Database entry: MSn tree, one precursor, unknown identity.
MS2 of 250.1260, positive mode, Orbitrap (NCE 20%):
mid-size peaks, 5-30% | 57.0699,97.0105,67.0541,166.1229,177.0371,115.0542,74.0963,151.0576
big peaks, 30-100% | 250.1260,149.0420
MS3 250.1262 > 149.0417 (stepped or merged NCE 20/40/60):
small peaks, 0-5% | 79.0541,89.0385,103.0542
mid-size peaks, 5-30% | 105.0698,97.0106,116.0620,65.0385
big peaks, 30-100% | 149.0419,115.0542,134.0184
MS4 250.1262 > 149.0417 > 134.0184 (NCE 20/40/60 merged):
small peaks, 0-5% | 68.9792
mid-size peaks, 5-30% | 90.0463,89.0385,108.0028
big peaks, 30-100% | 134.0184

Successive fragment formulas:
C14H20NOS+ -(C5H11NO)-> C9H9S+ -(CH3)-> C8H6S+
ADDUCT: [M+H]+
FORMULA: C14H19NOS
SMILES: CC(C)CNC(=O)C=CC=CCc1cccs1
MAIN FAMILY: Asteraceae
